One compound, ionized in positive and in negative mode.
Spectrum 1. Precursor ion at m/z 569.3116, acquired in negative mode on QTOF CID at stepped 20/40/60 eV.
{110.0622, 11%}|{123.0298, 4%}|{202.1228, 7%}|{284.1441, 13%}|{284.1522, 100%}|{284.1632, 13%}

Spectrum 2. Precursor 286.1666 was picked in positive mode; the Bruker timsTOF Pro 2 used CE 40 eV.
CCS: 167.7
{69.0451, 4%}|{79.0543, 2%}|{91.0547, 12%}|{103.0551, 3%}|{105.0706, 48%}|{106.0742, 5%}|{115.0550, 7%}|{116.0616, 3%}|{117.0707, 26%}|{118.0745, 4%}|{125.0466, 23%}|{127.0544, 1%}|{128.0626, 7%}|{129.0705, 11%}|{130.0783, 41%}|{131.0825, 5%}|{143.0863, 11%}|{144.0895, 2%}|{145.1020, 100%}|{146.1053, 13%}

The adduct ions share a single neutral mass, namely 285.1594 from 569.3116 as [2M-H]-; 285.1593 from 286.1666 as [M+H]+.
FORMULA: C15H19N5O
FRAGMENTS: from the [M+H]+ precursor, 145.1020 C11H13+, 130.0783 C10H10+, 125.0466 C4H5N4O+, 117.0707 C9H9+, 105.0706 C8H9+
SMILES: Cc1ccc(C2CCCN2C(=O)CCc2nn[nH]n2)cc1
